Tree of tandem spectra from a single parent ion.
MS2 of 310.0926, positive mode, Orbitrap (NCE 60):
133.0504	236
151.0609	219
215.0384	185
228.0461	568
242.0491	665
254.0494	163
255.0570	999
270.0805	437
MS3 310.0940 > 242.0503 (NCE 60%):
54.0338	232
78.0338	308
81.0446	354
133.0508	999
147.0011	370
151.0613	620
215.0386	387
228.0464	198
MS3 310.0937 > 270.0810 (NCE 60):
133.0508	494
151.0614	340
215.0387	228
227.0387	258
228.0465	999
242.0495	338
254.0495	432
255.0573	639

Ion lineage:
C13H14F2N5S+ -(C2H6F2)-> C11H8N5S+
C13H14F2N5S+ -(F2H2)-> C13H12N5S+
ADDUCT	[M+H]+
FORMULA	C13H13F2N5S
NAME	5-(difluoromethyl)-N-{6-ethylthieno[2,3-d]pyrimidin-4-yl}-1-methyl-1H-pyrazol-4-amine
SMILES	CCc1cc2c(Nc3cnn(C)c3C(F)F)ncnc2s1
